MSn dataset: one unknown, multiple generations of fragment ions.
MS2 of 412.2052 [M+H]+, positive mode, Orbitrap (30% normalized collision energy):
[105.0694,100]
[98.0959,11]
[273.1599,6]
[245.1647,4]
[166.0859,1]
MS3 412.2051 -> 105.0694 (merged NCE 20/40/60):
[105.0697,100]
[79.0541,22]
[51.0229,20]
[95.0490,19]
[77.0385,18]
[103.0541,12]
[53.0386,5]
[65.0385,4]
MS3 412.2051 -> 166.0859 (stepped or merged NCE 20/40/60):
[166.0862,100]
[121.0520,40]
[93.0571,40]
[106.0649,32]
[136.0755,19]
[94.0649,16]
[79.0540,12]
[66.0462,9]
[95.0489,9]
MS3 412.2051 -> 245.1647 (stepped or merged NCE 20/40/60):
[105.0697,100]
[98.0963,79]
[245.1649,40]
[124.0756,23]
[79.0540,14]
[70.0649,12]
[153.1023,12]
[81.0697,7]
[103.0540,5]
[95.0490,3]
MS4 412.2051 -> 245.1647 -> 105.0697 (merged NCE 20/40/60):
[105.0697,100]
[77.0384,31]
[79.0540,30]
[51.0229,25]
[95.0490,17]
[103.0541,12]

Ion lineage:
C23H30N3O2S+ -(C15H21N3O2S)-> C8H9+
C23H30N3O2S+ -(C14H18N2S)-> C9H12NO2+
C23H30N3O2S+ -(C8H9NOS)-> C15H21N2O+ -(C7H12N2O)-> C8H9+
Formula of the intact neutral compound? C23H29N3O2S
Putative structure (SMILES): CSc1cccc(NC(=O)N2CCCC(C)(C(=O)NCc3ccc(C)cc3)C2)c1
Name: 3-METHYL-N3-[(4-METHYLPHENYL)METHYL]-N1-[3-(METHYLSULFANYL)PHENYL]PIPERIDINE-1,3-DICARBOXAMIDE
